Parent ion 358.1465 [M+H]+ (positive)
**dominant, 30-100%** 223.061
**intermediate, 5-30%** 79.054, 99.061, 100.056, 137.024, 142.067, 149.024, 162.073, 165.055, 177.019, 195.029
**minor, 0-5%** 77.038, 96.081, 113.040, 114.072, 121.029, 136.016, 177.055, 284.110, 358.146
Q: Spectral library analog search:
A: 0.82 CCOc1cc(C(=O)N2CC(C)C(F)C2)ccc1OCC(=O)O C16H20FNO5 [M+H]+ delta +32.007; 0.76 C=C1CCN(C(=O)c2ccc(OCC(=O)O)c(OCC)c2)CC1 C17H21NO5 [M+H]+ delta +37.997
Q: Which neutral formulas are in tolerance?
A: C18H25F2NS2 (-1.2 ppm), C17H21F2NO5 (+1.2 ppm), C12H25ClFN5O2S (-2.6 ppm), C16H25ClN3O2P (+5.4 ppm), C15H29ClFNOS2 (+8.2 ppm); 68 CHNOPSFCl formulas within 10 ppm
Q: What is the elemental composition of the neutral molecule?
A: C17H21F2NO5
Q: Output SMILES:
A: CCOc1cc(C(=O)N2CCCC(F)(F)CC2)ccc1OCC(=O)O
Q: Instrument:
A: Bruker timsTOF Pro 2
Q: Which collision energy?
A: 40 eV
Q: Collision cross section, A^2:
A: 184.7
